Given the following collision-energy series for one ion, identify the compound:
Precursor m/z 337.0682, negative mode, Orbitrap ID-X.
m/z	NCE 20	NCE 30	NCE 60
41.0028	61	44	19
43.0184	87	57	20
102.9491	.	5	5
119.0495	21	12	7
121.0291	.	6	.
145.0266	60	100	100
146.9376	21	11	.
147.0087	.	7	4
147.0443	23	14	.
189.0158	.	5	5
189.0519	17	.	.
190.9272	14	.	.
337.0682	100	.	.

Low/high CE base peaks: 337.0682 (C17H12F3O4-) / 145.0266 (C7H4F3-).
Adduct	[M-H]-
Fragments	147.0443 C9H7O2-, 145.0266 C7H4F3-, 119.0495 C8H7O-, 43.0184 C2H3O-, 41.0028 C2HO-
Formula	C17H13F3O4
Smiles	CC(OC(=O)c1ccccc1C(=O)O)c1ccccc1C(F)(F)F
